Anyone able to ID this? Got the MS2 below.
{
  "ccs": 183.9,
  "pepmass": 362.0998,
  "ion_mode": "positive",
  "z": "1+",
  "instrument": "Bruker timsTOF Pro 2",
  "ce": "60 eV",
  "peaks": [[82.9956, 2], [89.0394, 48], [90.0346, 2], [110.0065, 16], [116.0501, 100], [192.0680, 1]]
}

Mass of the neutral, [M+H]+ basis: 362.0998 - 1.0073 = 361.0925 Da
Mass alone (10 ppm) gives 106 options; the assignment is C17H19N3O2S2, error +1.8 ppm, RDBE 10.
Explained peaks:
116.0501 C8H6N+, loss of C9H14N2O2S2
110.0065 C5H4NS+, loss of C12H16N2O2S
89.0394 C7H5+, loss of C10H15N3O2S2
Here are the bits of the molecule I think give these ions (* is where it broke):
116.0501 *Cc1cccc(C#N)c1
110.0065 *Sc1ccc(*)cn1
89.0394 *Cc1cccc(*)c1
The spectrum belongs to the C17H19N3O2S2 compound CCN(CC)S(=O)(=O)c1ccc(SCc2cccc(C#N)c2)nc1.
